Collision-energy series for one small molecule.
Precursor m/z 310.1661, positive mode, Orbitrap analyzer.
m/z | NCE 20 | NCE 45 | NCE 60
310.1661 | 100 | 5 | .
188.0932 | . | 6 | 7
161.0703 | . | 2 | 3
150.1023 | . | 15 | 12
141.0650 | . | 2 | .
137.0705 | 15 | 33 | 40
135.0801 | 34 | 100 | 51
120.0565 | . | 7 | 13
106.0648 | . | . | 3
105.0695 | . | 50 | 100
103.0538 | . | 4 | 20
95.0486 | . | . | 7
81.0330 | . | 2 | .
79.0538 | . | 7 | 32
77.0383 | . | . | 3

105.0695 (C8H9+) becomes the base peak at high energy, while 310.1661 (C17H20N5O+) holds that role at low energy.
Question: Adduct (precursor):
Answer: [M+H]+
Question: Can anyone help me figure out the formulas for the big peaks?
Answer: 135.0801 C9H11O+, 105.0695 C8H9+, 103.0538 C8H7+, 79.0538 C6H7+
Question: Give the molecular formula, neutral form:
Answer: C17H19N5O
Question: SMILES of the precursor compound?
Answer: COc1ccccc1CCNc1cc(-n2cc(C)cn2)ncn1
